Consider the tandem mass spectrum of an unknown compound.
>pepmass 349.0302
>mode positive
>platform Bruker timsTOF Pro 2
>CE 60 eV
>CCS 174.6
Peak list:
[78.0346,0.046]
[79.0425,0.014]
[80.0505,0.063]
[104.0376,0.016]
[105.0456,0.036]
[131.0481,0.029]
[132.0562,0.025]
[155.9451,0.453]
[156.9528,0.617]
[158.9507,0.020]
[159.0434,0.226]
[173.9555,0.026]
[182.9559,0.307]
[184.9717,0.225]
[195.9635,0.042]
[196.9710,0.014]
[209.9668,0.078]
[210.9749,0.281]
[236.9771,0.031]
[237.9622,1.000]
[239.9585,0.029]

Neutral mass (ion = [M+H]+): 349.0302 - 1.0073 = 348.0229 Da.
Elemental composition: C14H13BrN4O2, +2.1 ppm, RDBE 10.
The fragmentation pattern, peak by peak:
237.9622 C8H5BrN3O+, loss of C6H9NO
209.9668 C7H5BrN3+, loss of C7H9NO2
195.9635 C7H5BrN2+, loss of C7H9N2O2
80.0505 C5H6N+, loss of C9H8BrN3O2
78.0346 C5H4N+, loss of C9H10BrN3O2
The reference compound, N#CC1(C(=O)Nc2cnc3c(Br)cccn23)CCOCC1, has the formula C14H13BrN4O2.
